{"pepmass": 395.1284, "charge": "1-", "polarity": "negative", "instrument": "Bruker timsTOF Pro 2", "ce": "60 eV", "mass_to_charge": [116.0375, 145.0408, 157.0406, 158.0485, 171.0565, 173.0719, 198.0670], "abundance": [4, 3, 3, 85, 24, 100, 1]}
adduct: [M-H]-
fragments: 173.0719 C10H9N2O-; 171.0565 C10H7N2O-; 116.0375 C7H4N2-
formula: C21H21ClN4O2
smiles: CC(c1nc2ccccc2c(=O)[nH]1)N1CCN(Cc2ccc(Cl)cc2)C(=O)C1
